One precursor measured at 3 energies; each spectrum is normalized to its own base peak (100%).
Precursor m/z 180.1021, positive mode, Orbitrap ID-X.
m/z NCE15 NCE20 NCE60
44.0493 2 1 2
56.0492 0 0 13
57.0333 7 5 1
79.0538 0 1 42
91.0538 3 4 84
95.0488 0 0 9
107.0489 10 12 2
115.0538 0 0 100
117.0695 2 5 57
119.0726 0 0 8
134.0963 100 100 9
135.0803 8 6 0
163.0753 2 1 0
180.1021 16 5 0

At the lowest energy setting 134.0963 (C9H12N+) is the base peak; at the highest, 115.0538 (C9H7+) is.
Adduct	[M+H]+
Fragments	134.0963 C9H12N+; 117.0695 C9H9+; 115.0538 C9H7+; 91.0538 C7H7+; 79.0538 C6H7+; 56.0492 C3H6N+
Formula	C10H13NO2
Class	Phenylpropanoic acids
Smiles	CC(c1ccccc1)C(N)C(=O)O
